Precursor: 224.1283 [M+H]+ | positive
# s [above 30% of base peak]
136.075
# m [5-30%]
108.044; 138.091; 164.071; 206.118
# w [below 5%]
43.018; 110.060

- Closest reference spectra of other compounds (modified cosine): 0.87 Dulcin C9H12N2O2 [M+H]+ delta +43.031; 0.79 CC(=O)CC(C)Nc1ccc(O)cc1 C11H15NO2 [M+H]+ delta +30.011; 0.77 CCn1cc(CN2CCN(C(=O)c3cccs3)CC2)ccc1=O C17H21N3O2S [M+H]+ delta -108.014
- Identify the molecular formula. C12H17NO3
- Unsaturation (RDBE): 5
- Substructures: amide; alcohol; benzene ring
- Compound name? Bucetin
- Proposed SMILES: CCOc1ccc(NC(=O)CC(C)O)cc1
- Instrument: Orbitrap ID-X
- Collision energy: NCE 30%
